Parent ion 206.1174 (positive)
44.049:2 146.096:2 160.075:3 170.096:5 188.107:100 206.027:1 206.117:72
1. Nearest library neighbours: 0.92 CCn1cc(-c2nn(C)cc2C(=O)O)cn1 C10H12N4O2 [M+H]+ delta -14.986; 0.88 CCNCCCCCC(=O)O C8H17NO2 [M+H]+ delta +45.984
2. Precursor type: [M+H]+
3. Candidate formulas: C12H15NO2 (-0.8 ppm), C7H16ClN5 (+3.4 ppm), C5H15N7S (-4.1 ppm)
4. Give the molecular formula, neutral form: C12H15NO2
5. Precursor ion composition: C12H16NO2+
6. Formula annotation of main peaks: 188.107 C12H14NO+, 170.096 C12H12N+
7. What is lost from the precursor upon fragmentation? H2O (water) to 188.107, H4O2 (two waters) to 170.096
8. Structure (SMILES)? Cc1ccc(N2CCCC2)c(C(=O)O)c1
9. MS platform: Orbitrap ID-X
10. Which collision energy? NCE 20%
